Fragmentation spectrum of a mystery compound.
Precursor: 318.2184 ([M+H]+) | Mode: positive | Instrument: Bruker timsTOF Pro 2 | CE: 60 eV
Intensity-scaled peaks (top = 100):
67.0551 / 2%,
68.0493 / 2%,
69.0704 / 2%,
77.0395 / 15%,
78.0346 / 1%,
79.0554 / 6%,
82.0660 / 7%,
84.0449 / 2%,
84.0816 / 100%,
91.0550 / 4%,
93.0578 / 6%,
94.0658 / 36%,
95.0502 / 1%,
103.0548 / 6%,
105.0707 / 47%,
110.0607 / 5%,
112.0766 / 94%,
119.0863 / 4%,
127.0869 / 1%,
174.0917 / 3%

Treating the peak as [M+H]+ leaves a neutral of 318.2184 - 1.0073 = 317.2111 Da.
Entry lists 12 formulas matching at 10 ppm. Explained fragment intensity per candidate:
C15H28FN3O3 -1.1 ppm, 77%
C18H27N3O2 +2.5 ppm, 100%
C11H24FN9O +7.4 ppm, 97%
Candidate C18H27N3O2 preferred (+2.5 ppm, RDBE 7); candidates such as C11H24FN9O achieve the same coverage only with more heteroatom kinds.
Peak-by-peak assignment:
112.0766 C6H10NO+, loss of C12H18N2O
94.0658 C6H8N+, loss of C12H20N2O2
84.0816 C5H10N+, loss of C13H18N2O2; tetrahydropyridinium (piperidine type)
82.0660 C5H8N+, loss of C13H20N2O2
77.0395 C6H5+, loss of C12H23N3O2; phenyl
Annotation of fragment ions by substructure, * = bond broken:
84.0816 *C1CCN(*)CC1
82.0660 *C1CCN(*)CC1
77.0395 *c1cccc(*)c1
On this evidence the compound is N1-[2-methyl-2-(3-methylphenyl)propyl]piperidine-1,4-dicarboxamide (C18H27N3O2), SMILES Cc1cccc(C(C)(C)CNC(=O)N2CCC(C(N)=O)CC2)c1.
